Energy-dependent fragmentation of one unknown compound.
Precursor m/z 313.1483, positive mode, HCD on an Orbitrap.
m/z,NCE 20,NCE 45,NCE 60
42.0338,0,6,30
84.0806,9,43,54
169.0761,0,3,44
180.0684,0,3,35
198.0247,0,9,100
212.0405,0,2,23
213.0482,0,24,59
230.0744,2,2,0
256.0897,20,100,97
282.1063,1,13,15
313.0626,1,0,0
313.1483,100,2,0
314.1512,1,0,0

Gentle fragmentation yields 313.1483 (C17H21N4S+) as the main ion, while stronger fragmentation makes 198.0247 (C11H6N2S+) the main ion.
1. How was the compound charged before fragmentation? [M+H]+
2. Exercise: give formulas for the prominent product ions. 282.1063 C16H16N3S+, 256.0897 C14H14N3S+, 213.0482 C12H9N2S+, 212.0405 C12H8N2S+, 198.0247 C11H6N2S+, 169.0761 C11H9N2+, 84.0806 C5H10N+, 42.0338 C2H4N+
3. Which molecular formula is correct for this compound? C17H20N4S
4. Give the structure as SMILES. c12ccccc1Nc1sc(C)cc1C(N1CCN(C)CC1)=N2
5. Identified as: olanzapine
